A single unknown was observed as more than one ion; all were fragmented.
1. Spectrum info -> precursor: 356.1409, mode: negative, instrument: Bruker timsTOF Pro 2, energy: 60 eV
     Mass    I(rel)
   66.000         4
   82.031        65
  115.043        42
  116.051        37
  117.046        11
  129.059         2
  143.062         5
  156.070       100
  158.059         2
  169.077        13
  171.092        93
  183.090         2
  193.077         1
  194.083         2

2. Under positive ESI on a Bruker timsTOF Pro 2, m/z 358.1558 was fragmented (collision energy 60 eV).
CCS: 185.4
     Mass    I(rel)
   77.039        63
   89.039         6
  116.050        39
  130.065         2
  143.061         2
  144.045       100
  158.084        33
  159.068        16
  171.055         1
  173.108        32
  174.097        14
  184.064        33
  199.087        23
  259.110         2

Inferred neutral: 357.1482 from 356.1409 as [M-H]-; 357.1485 from 358.1558 as [M+H]+
{"formula": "C22H19N3O2", "fragments": "from the [M+H]+ precursor, 184.064 C11H8N2O+, 158.084 C10H10N2+, 144.045 C9H6NO+, 116.050 C8H6N+, 77.039 C6H5+", "smiles": "CCc1cc(NC(=O)c2c(-c3ccccc3)noc2C)c2ccccc2n1"}
